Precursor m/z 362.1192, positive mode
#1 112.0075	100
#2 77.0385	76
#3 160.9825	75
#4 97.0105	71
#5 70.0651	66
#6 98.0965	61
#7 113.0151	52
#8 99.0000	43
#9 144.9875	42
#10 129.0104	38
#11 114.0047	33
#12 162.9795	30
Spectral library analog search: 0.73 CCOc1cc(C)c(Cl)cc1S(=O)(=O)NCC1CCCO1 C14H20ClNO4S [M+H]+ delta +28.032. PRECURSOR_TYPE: [M+H]+. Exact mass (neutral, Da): 361.1115. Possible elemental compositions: C16H24ClNO4S (+1.3 ppm), C12H22F2NO7P (+4.8 ppm), C13H21FN5O2PS (-5.1 ppm), C11H18F3N3O7 (+6.2 ppm); 93 CHNOPSFCl formulas within 10 ppm. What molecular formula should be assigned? C16H24ClNO4S. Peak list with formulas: 160.9825 C6H6ClOS+; 113.0151 C6H6Cl+; 98.0965 C6H12N+; 77.0385 C6H5+; 70.0651 C4H8N+. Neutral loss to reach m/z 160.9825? C10H19NO3. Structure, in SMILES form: CCCOc1cc(C)c(Cl)cc1S(=O)(=O)N1CC(C)OC(C)C1. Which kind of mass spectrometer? Bruker timsTOF Pro 2. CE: 60 eV. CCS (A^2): 179.9.
